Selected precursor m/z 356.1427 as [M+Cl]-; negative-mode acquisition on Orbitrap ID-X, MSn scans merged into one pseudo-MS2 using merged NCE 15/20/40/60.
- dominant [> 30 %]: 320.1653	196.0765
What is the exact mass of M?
321.1729
What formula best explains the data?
C21H23NO2
Precursor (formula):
C21H23ClNO2-
Fragment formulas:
320.1653 C21H22NO2-, 196.0765 C13H10NO-
Functional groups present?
amide; ketone; benzene ring
Can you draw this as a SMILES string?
O=C(CCC1CCCC1)Nc1ccc(C(=O)c2ccccc2)cc1
